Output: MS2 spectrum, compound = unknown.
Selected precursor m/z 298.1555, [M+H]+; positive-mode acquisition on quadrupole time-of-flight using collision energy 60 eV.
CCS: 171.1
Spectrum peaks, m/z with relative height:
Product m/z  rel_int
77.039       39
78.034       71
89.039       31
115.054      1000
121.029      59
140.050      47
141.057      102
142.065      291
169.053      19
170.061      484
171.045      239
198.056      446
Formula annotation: C17H19N3O2
Can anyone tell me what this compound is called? 1-[2-(pyridin-3-yloxy)benzoyl]piperidin-4-amine
Can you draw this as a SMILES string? c1ncccc1Oc1ccccc1C(=O)N1CCC(N)CC1
